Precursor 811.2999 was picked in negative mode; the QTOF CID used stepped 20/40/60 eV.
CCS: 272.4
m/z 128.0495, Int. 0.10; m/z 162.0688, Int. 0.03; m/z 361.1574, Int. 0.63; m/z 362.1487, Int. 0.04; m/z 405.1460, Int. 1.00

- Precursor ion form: [2M-H]-
- If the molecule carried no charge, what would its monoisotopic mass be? 406.1529
- Anyone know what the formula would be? C23H22N2O5
- Annotate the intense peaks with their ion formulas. 405.1460 C23H21N2O5-; 128.0495 C9H6N-
- Putative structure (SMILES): C(=O)(c1cncc2ccccc12)N1CCc2cc(OC)c(OC)cc2C1CC(=O)O
